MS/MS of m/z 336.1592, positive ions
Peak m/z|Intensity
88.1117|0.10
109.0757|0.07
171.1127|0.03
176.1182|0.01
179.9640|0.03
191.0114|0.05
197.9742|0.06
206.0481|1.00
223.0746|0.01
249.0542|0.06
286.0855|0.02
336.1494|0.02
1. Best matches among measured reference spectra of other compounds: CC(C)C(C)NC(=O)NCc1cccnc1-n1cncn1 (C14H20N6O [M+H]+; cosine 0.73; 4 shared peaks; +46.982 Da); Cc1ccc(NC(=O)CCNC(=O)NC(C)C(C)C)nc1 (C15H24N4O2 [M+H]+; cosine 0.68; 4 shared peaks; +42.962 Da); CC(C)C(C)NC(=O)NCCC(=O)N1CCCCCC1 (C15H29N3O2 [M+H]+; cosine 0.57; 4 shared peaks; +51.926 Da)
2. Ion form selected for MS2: [M+H]+
3. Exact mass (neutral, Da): 335.1513
4. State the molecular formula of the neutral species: C16H22ClN5O
5. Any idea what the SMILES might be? Cc1ccc(CNC(=O)NCC(C)(C)C)c(-n2cc(Cl)cn2)n1
6. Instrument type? Orbitrap ID-X
7. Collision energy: 30% (normalized)
